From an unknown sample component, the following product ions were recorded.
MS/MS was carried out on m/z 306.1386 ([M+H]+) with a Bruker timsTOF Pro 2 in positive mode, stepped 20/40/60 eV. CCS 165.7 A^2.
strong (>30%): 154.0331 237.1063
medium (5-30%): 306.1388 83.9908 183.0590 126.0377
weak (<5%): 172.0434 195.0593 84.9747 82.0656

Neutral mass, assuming [M+H]+: 306.1386 - 1.0073 = 305.1313 Da.
27 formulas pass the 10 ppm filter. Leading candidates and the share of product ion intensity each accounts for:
C14H19N5OS +1.0 ppm, 100%
C11H20FN5O2S -2.8 ppm, 100%
C12H24N3O2PS -4.5 ppm, 100%
C11H20FN5O2S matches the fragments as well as C14H19N5OS; still, the formula is C14H19N5OS (+1.0 ppm, RDBE 8).
Taking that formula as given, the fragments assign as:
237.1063 C12H17N2OS+, loss of C2H3N3
183.0590 C8H11N2OS+, loss of C6H9N3
154.0331 C7H8NOS+, loss of C7H12N4
126.0377 C6H8NS+, loss of C8H12N4O
83.9908 C3H2NS+, loss of C11H18N4O
Answer: C14H19N5OS, c1sc(C(C)C)nc1C(=O)N1CCC(n2ccnn2)CC1
